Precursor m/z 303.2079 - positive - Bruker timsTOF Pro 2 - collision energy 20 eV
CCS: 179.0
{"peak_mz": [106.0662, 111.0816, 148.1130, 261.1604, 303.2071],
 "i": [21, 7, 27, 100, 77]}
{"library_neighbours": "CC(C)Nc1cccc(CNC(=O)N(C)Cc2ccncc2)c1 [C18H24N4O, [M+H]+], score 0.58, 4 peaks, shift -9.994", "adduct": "[M+H]+", "neutral_mass": "302.1994", "candidate_formulas": "C15H27FN2O3 (+0.2 ppm), C17H31ClO2 (-2.1 ppm), C18H26N2O2 (+4.0 ppm), C15H30N2O2S (-7.2 ppm); 13 CHNOPSFCl formulas within 10 ppm", "formula": "C18H26N2O2", "precursor_ion": "C18H27N2O2+", "neutral_losses": "C3H6 (propene) to 261.1604", "groups": "amide; aniline nitrogen; benzene ring", "smiles": "CC(C)Nc1cccc(CNC(=O)C2(C)CC3CCC2O3)c1"}
